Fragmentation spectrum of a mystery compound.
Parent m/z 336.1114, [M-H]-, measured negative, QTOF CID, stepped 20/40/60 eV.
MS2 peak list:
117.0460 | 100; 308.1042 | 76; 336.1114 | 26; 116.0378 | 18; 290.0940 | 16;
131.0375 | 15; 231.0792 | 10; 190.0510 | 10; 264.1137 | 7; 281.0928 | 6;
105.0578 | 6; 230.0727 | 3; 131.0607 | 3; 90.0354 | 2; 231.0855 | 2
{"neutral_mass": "337.1175", "precursor_ion": "C17H14N5O3-", "fragments": "190.0510 C10H8NO3-", "formula": "C17H15N5O3", "rdbe": "13", "groups": "ester; amide; methoxy; benzene ring", "smiles": "c1(C(=O)Nc2cc(C(=O)OC)ccc2C)ccc(-n2cnnn2)cc1"}
